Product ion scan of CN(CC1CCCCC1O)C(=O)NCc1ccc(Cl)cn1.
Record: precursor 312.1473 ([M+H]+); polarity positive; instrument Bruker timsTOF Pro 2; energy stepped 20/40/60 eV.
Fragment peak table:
	moz = 312.148 ab = 15
	moz = 294.137 ab = 4
	moz = 170.118 ab = 3
	moz = 169.017 ab = 56
	moz = 144.139 ab = 100
	moz = 143.037 ab = 5
	moz = 126.128 ab = 22
	moz = 126.011 ab = 88
	moz = 99.000 ab = 5
	moz = 95.086 ab = 19
	moz = 93.070 ab = 3
	moz = 88.039 ab = 14
	moz = 67.054 ab = 3
Ion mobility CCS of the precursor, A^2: 173.2
